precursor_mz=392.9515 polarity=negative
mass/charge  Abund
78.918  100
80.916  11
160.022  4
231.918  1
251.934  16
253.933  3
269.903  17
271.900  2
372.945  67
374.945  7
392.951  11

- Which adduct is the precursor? [M-H]-
- Uncharged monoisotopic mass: 393.9587
- So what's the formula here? C16H9BrF2N2OS
- 2D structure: O=C(Nc1c(F)cc(Br)cc1F)c1cnc(-c2ccccc2)s1
- MS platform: Bruker timsTOF Pro 2
- Energy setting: 20/40/60 eV combined
- Collision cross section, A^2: 192.4
